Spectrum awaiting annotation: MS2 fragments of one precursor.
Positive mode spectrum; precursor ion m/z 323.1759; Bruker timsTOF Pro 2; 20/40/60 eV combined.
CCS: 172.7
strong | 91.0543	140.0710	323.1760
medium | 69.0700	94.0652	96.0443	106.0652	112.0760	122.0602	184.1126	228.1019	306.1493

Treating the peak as [M+H]+ leaves a neutral of 323.1759 - 1.0073 = 322.1686 Da.
28 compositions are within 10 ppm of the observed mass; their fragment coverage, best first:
C11H24FN6O2P +1.2 ppm, 100%
C20H22N2O2 +1.5 ppm, 100%
C10H20F2N8O2 +2.8 ppm, 100%
C17H23FN2O3 -2.0 ppm, 98%
Candidate C20H22N2O2 preferred (+1.5 ppm, RDBE 11); candidates such as C10H20F2N8O2 achieve the same coverage only with more heteroatom kinds.
Interpreting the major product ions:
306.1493 C20H20NO2+, loss of ammonia (H3N)
184.1126 C13H14N+, loss of C7H9NO2
140.0710 C7H10NO2+, loss of C13H13N
112.0760 C6H10NO+, loss of C14H13NO
106.0652 C7H8N+, loss of C13H15NO2
96.0443 C5H6NO+, loss of C15H17NO
94.0652 C6H8N+, loss of C14H15NO2
91.0543 C7H7+, loss of C13H16N2O2; benzyl/tropylium
69.0700 C5H9+, loss of C15H14N2O2
Fragment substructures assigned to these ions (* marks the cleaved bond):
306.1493 *C(=O)CC(CC(*)C)C(=O)Nc1ccccc1Cc1ccccc1
184.1126 *Nc1ccccc1Cc1ccccc1
140.0710 *C(=O)C1CC(=O)NC(C)C1
112.0760 *C1CC(=O)NC(C)C1
Result: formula C20H22N2O2, SMILES CC1CC(C(=O)Nc2ccccc2Cc2ccccc2)CC(=O)N1
